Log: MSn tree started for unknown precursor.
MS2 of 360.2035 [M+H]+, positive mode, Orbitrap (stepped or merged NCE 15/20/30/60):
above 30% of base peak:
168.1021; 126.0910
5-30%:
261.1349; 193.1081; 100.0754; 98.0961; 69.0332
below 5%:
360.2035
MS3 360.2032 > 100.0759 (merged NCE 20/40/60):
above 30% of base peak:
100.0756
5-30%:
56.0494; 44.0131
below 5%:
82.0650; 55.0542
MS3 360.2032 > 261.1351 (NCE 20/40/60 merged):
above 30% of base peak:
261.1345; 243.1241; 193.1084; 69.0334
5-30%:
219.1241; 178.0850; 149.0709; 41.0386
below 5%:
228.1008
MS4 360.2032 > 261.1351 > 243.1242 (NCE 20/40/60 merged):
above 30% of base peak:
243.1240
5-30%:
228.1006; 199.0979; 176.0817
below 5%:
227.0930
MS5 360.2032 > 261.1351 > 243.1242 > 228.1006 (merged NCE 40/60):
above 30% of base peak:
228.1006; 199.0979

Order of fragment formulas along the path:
C18H26N5O3+ -(C13H16N4O2)-> C5H10NO+
C18H26N5O3+ -(C5H9NO)-> C13H17N4O2+ -(H2O)-> C13H15N4O+ -(CH3)-> C12H12N4O+
Question: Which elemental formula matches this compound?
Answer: C18H25N5O3
Question: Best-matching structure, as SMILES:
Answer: Cc1cc2c(c(NC(=O)CC(C)N3CCCCC3=O)nn2C)c(=O)n1C
